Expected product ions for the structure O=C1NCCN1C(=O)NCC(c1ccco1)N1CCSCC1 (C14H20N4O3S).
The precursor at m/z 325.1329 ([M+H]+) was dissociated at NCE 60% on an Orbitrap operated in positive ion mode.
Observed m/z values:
m/z 87.055, i 100, label C3H7N2O+; m/z 136.039, i 72, label C7H6NO2+; m/z 108.044, i 54, label C6H6NO+; m/z 110.060, i 48, label C6H8NO+; m/z 70.028, i 41, label C3H4NO+; m/z 131.045, i 20; m/z 82.065, i 20, label C5H8N+; m/z 67.054, i 13, label C5H7+; m/z 80.049, i 11, label C5H6N+; m/z 65.038, i 6, label C5H5+; m/z 92.049, i 6, label C6H6N+; m/z 44.049, i 6, label C2H6N+
